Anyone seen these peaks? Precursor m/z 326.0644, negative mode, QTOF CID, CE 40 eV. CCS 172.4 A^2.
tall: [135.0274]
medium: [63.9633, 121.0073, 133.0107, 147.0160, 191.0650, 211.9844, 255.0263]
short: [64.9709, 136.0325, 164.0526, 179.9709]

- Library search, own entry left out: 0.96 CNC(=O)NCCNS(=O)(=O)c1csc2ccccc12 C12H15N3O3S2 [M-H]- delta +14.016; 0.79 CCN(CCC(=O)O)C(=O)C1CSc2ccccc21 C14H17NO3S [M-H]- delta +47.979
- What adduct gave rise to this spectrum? [M-H]-
- Exact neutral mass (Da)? 327.0711
- Suggest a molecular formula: C13H17N3O3S2
- The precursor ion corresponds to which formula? C13H16N3O3S2-
- Which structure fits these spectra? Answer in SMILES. CCNC(=O)NCCNS(=O)(=O)c1csc2ccccc12
- Compound: 1-[2-(1-benzothiophene-3-sulfonamido)ethyl]-3-ethylurea
